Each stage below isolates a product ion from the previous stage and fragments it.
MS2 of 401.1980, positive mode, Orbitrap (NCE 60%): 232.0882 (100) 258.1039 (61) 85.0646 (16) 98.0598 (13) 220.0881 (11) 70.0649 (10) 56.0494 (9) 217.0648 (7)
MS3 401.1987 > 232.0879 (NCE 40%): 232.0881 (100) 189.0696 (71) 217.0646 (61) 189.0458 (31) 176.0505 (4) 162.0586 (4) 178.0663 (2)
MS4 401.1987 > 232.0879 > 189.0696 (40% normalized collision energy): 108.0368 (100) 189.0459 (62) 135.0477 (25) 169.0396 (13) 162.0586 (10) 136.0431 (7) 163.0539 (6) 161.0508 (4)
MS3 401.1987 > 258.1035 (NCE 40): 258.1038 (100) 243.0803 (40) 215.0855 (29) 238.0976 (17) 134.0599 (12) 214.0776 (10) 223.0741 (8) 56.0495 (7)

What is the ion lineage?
C21H26FN4O3+ -(C9H15NO2)-> C12H11FN3O+ -(C2H3O)-> C10H8FN3+
C21H26FN4O3+ -(C7H13NO2)-> C14H13FN3O+
adduct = [M+H]+
formula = C21H25FN4O3
smiles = COc1ccc(-c2ncnc(N3CC(N(C)C(=O)C4CCCCO4)C3)c2F)cc1
